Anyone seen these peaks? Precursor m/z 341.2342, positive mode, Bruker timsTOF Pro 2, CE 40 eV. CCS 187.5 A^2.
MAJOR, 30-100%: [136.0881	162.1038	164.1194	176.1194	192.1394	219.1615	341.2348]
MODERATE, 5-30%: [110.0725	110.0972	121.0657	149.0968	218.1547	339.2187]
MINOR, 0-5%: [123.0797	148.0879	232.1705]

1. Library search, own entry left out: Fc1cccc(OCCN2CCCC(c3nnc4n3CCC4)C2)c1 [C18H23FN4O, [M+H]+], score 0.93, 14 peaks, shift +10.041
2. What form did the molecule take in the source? [M+H]+
3. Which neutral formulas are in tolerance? C17H29FN4O2 (-1.6 ppm), C20H28N4O (+1.8 ppm), C10H26F2N10O (+3.0 ppm); 21 CHNOPSFCl formulas within 10 ppm
4. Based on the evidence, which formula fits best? C20H28N4O
5. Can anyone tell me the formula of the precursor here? C20H29N4O+
6. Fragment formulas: 192.1394 C12H18NO+, 176.1194 C10H14N3+, 164.1194 C9H14N3+
7. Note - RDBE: 9
8. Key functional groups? tertiary amine; benzene ring; piperidine
9. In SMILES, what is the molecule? CCc1cccc(OCCN2CCCC(c3nnc4n3CCC4)C2)c1
